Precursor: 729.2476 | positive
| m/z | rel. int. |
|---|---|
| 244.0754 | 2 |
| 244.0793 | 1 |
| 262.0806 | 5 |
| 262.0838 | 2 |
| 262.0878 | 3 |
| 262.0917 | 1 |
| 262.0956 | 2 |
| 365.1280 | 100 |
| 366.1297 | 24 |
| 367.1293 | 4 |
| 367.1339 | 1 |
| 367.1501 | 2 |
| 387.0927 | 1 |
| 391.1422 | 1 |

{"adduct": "[2M+H]+", "formula": "C16H20N4O4S", "fragments": "365.1280 C16H21N4O4S+", "smiles": "CC(C)(NS(=O)(=O)c1cnn2c1OCCC2)C(=O)Nc1ccccc1", "instrument": "Bruker timsTOF Pro 2", "collision_energy": "20 eV", "ccs": "254.3"}
